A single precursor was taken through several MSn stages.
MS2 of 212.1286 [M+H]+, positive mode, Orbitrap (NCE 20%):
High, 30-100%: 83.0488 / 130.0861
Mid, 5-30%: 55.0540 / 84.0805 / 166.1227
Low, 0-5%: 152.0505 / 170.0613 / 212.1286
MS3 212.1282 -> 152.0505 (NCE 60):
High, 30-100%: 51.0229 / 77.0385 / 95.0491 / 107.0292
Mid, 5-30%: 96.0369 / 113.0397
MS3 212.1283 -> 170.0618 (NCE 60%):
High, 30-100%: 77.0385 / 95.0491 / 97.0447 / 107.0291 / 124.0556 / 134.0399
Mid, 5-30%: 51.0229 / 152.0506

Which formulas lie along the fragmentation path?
C11H18NO3+ -(H12O3)-> C11H6N+
Question: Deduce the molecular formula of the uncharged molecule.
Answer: C11H17NO3
Question: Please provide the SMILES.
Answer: CC1CC1C(=O)N1CCCCC1C(=O)O
